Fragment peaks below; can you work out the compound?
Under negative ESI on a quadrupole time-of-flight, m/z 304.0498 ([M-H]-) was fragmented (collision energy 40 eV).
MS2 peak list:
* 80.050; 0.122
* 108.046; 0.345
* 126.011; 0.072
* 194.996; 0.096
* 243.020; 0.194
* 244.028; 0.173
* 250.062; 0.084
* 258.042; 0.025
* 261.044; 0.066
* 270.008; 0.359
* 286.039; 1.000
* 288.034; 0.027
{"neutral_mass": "305.0567", "precursor_ion": "C14H11ClN3O3-", "fragments": "286.039 C14H9ClN3O2-; 270.008 C13H5ClN3O2-; 250.062 C14H8N3O2-; 244.028 C12H7ClN3O-; 194.996 C8H4ClN2O2-; 126.011 C6H5ClN-; 108.046 C6H6NO-; 80.050 C5H6N-", "neutral_losses": "H2O (water) to 286.039", "formula": "C14H12ClN3O3", "rdbe": "10", "groups": "amide, benzene ring, pyridine, aryl chloride", "smiles": "Cn1ccc(C(=O)Nc2cc(Cl)ccc2C(N)=O)cc1=O"}
